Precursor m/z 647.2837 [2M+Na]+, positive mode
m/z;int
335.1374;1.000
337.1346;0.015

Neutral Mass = 312.1474
Formula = C18H20N2O3
Instrument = Bruker timsTOF Pro 2
Collision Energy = 20 eV
Ccs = 249.8
